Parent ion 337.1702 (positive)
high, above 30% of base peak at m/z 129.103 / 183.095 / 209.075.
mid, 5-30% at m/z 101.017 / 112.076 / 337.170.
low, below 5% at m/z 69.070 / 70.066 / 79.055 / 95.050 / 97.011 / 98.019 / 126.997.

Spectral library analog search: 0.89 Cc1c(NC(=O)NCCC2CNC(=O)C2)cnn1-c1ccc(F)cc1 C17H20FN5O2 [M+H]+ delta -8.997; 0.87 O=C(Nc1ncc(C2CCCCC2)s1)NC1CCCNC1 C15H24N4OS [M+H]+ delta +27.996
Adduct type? [M+H]+
Monoisotopic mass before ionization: 336.1620
Suggest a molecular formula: C16H24N4O2S
Which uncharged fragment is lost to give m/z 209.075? C6H12N2O
Unsaturation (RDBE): 7
Translate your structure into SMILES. NC(=O)CC1CC(NC(=O)Nc2ncc(C3CCCCC3)s2)C1
What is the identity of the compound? 2-(3-{[(5-cyclohexyl-1,3-thiazol-2-yl)carbamoyl]amino}cyclobutyl)acetamide
Instrument: Bruker timsTOF Pro 2
CE: 20/40/60 eV combined
Collision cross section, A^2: 185.9
